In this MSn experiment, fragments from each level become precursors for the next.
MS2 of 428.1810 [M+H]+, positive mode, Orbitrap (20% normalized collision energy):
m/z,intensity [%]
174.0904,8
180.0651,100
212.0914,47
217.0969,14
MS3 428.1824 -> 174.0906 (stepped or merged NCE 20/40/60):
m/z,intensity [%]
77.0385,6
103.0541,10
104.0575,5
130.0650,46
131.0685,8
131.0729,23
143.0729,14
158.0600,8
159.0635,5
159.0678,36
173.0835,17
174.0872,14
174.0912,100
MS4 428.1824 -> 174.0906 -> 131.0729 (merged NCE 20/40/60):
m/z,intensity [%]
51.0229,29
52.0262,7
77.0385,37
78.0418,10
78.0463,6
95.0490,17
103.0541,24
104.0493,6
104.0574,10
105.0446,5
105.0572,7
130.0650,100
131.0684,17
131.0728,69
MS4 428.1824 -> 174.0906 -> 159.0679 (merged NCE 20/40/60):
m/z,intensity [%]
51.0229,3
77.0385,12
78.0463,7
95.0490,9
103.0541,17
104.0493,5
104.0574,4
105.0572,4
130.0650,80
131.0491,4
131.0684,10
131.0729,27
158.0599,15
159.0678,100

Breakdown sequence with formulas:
C22H26N3O6+ -(C11H14N2O5)-> C11H12NO+ -(C2H3O)-> C9H9N+
C22H26N3O6+ -(C11H14N2O5)-> C11H12NO+ -(CH3)-> C10H9NO+
Elemental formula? C22H25N3O6
Identify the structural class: Benzene and substituted derivatives / Benzoic acids and derivatives
Suggested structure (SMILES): COC(=O)c1cc(OC)c(OC)cc1NC(=O)NCCc1c[nH]c2ccc(OC)cc12
